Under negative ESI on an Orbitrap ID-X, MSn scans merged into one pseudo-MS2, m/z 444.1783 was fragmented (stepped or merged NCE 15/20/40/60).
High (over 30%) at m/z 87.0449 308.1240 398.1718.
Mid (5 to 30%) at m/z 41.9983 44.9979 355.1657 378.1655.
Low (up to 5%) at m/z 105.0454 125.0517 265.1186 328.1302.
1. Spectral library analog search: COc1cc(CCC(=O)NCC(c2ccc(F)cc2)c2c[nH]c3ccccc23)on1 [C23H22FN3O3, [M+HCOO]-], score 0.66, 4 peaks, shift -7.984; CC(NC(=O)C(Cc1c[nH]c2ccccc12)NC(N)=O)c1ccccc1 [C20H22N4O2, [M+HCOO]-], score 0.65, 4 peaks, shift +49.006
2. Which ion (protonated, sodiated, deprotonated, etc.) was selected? [M+HCOO]-
3. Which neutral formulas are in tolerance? C22H29N3S2 (-0.5 ppm), C18H26FN3O6 (-1.2 ppm), C15H26N7O4P (+4.3 ppm); 41 CHNOPSFCl formulas within 5 ppm
4. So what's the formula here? C18H26FN3O6
5. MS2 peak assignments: 398.1718 C18H25FN3O6-; 378.1655 C18H24N3O6-; 355.1657 C17H24FN2O5-; 308.1240 C14H18N3O5-; 87.0449 C4H7O2-; 44.9979 CHO2-; 41.9983 CNO-
6. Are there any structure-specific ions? 41.9983 = cyanate
7. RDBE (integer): 7
8. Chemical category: Pyrimidine 2-deoxyribonucleosides
9. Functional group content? ester, pyrimidine
10. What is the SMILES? CC(C)C(=O)OCC1OC(n2ccc(N)nc2=O)C(C)(F)C1OC(=O)C(C)C
11. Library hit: Mericitabine
